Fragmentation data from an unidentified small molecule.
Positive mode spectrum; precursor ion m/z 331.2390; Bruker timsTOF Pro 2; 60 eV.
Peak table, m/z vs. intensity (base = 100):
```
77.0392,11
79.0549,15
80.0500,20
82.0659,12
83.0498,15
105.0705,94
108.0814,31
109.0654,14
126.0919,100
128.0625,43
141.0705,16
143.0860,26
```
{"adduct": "[M+H]+", "formula": "C20H30N2O2", "smiles": "Cc1ccccc1C1(CNC(=O)CC2CCCNC2)CCOCC1"}
